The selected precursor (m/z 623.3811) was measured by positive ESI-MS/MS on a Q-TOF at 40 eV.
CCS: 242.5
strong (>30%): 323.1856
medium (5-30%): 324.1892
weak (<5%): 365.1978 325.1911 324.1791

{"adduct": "[2M+Na]+", "formula": "C17H24N4O"}
